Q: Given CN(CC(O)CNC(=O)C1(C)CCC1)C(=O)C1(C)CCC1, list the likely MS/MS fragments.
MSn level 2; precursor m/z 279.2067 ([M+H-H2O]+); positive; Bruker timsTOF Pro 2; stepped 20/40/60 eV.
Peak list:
peaks = [(279.2073, 100, "C16H27N2O2+"), (69.0699, 47, "C5H9+"), (128.1075, 27, "C7H14NO+"), (152.1076, 24, "C9H14NO+"), (97.0649, 24, "C6H9O+"), (166.1231, 19, "C10H16NO+"), (140.1074, 6, "C8H14NO+"), (110.0968, 5, "C7H12N+"), (165.1393, 4, "C10H17N2+"), (184.1338, 4, "C10H18NO2+"), (100.0758, 4, "C5H10NO+")]
CCS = 166.3
